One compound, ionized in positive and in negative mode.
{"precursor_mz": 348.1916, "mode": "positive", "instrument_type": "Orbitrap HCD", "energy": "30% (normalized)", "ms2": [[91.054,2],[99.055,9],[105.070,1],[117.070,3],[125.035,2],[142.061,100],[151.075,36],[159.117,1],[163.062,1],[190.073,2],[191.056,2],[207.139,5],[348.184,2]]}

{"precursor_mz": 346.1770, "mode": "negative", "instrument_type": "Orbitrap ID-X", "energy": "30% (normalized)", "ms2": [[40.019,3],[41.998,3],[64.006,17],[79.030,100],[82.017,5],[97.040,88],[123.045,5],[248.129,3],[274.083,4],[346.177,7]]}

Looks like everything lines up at 347.1843 from 348.1916 as [M+H]+; 347.1843 from 346.1770 as [M-H]- neutral.
{"formula": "C18H25N3O4", "fragments": "from the [M+H]+ precursor, 207.139 C13H19O2+; 151.075 C9H11O2+; 142.061 C5H8N3O2+; 99.055 C4H7N2O+", "smiles": "CCCCOc1ccc(C(C)NC(=O)c2cc(=O)[nH]n2C)cc1OC"}
